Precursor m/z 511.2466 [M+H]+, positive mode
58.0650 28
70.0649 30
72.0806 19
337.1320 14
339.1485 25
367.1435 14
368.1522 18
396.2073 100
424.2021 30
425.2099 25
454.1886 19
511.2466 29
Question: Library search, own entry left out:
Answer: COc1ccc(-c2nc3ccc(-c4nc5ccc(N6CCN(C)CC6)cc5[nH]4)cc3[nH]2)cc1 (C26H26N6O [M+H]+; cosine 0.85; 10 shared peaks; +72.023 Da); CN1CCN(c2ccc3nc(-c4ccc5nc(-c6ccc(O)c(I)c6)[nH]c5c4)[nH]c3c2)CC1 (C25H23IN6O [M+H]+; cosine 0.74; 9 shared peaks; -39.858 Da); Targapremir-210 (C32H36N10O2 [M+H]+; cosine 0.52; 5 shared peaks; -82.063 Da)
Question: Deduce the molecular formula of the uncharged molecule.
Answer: C29H30N6O3
Question: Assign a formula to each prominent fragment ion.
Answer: 454.1886 C26H24N5O3+; 72.0806 C4H10N+; 70.0649 C4H8N+; 58.0650 C3H8N+
Question: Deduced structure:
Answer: c1cc(-c2nc3ccc(N4CCN(C)CC4)cc3[nH]2)cc2[nH]c(-c3cccc(OCCCC(=O)O)c3)nc12
Question: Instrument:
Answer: Orbitrap ID-X
Question: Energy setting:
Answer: NCE 60%
